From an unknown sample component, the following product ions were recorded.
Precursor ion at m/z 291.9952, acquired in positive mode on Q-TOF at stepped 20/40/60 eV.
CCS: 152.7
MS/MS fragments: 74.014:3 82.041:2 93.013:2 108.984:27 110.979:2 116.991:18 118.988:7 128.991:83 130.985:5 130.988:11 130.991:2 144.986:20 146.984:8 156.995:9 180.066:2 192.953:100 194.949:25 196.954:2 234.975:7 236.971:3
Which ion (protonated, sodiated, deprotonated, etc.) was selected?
[M+H]+
Candidate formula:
C9H7ClFN3O3S
Putative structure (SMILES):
Cc1nonc1NS(=O)(=O)c1ccc(F)cc1Cl
